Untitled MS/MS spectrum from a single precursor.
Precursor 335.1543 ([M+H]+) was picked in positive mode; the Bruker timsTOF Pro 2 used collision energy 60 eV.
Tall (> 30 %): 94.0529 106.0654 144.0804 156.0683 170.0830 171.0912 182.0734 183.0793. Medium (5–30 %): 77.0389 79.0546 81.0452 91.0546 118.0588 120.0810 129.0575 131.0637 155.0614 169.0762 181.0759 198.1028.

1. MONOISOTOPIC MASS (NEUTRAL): 334.1463
2. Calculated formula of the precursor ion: C16H23N4O2S+
3. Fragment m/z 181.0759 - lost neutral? C4H14N2O2S
4. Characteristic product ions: 77.0389 = phenyl
5. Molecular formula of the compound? C16H22N4O2S
6. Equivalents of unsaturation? 8
7. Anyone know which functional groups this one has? aniline nitrogen, sulfonamide, benzene ring, pyrimidine
8. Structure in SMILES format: Cc1ccc(S(=O)(=O)N(C)C(C)C)cc1NCc1ncccn1
